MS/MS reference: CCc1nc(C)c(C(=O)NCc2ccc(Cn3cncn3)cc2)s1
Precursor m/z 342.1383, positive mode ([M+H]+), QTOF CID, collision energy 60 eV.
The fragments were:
[70.995,0.39] [73.010,0.02] [91.055,0.06](C7H7+) [113.030,0.16](C5H7NS+) [118.066,0.04](C8H8N+) [126.038,1.00](C6H8NS+) [128.053,0.12](C6H10NS+) [154.032,0.40](C7H8NOS+)
